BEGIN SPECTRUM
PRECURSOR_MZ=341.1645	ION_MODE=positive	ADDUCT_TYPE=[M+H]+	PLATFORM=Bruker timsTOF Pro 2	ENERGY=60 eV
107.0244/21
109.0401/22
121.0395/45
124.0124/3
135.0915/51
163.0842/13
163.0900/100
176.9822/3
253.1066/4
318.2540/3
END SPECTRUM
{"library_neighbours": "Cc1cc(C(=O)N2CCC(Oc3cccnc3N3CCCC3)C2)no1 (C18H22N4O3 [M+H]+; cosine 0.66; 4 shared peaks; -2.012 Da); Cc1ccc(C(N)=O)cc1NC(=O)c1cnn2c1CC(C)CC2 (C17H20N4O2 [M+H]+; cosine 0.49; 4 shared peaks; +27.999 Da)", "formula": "C15H24N4O3S", "fragments": "163.0900 C6H15N2OS+, 135.0915 C8H11N2+, 121.0395 C6H5N2O+, 109.0401 C5H5N2O+, 107.0244 C5H3N2O+", "groups": "amide, sulfonamide, pyrrolidine, imidazole", "smiles": "CC1CCn2cc(C(=O)N3CC(C)C(CS(N)(=O)=O)C3)nc2C1"}
